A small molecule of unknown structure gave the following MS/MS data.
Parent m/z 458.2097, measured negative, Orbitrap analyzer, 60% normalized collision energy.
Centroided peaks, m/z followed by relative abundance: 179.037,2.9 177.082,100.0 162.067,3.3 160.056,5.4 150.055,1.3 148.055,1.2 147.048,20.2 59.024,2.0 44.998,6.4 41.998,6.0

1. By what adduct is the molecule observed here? [M+HCOO]-
2. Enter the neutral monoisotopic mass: 413.2115
3. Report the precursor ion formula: C24H29FN3O5-
4. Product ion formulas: 41.998 CNO-
5. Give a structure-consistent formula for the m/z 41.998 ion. CNO-
6. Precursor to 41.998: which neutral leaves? C23H29FN2O4
7. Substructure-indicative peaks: 41.998 = cyanate
8. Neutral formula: C23H28FN3O3
9. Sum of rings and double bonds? 11
10. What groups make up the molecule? methoxy, urea, benzene ring, indole, aryl fluoride
11. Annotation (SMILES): COc1ccc(C(NC(=O)NCCc2c[nH]c3ccc(F)cc23)C(C)C)cc1OC
